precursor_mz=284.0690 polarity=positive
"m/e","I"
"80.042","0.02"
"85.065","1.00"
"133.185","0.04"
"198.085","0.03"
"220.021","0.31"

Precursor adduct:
[M+H]+
What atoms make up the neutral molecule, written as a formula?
C13H14ClNO4
Fragment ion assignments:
85.065 C5H9O+
Any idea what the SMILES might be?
O=C(O)c1cc(NC(=O)C2CCCCO2)ccc1Cl
Name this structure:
2-chloro-5-(oxane-2-amido)benzoic acid
MS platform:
Bruker timsTOF Pro 2
Energy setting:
40 eV
